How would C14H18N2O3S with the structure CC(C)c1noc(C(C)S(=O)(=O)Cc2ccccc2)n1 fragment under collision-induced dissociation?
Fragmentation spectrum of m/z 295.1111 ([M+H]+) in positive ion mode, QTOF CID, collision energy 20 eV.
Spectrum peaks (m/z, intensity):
Peak m/z      INTENSITY (%)
91.0545       100
162.0917      8
160.1121      6
230.1418      6
119.0859      3
107.0494      2
140.0942      2
295.1119      2
